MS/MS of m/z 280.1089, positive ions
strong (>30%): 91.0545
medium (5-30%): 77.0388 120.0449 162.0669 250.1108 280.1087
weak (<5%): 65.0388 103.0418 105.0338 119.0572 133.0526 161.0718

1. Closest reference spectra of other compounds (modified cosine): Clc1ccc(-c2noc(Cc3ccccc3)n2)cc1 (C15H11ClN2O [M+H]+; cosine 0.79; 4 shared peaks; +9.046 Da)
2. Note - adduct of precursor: [M+H]+
3. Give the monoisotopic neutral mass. 279.1008
4. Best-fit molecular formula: C16H13N3O2
5. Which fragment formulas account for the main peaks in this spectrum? 162.0669 C8H8N3O+, 91.0545 C7H7+, 77.0388 C6H5+
6. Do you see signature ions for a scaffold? 91.0545 = benzyl/tropylium; 77.0388 = phenyl
7. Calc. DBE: 12
8. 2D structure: O=C(Cc1ccccc1)Nc1nonc1-c1ccccc1
9. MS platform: Bruker timsTOF Pro 2
10. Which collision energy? stepped 20/40/60 eV
11. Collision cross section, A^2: 157.1
